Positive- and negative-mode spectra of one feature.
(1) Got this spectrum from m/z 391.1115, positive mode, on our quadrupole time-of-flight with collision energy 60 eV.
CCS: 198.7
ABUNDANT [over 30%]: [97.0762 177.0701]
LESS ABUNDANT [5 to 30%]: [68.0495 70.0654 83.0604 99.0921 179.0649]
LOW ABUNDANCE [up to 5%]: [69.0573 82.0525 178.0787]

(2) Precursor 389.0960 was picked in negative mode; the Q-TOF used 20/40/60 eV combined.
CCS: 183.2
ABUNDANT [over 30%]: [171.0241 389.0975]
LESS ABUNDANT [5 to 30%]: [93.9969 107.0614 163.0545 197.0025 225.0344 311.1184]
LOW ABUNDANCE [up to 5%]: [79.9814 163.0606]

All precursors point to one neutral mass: 390.1042 from 391.1115 as [M+H]+; 390.1033 from 389.0960 as [M-H]-.
formula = C14H22N4O5S2
fragments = from the [M+H]+ precursor, 99.0921 C5H11N2+; 97.0762 C5H9N2+; 83.0604 C4H7N2+; 70.0654 C4H8N+; 68.0495 C4H6N+
smiles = CS(=O)(=O)N1CCN(CCC(=O)Nc2cccc(S(N)(=O)=O)c2)CC1
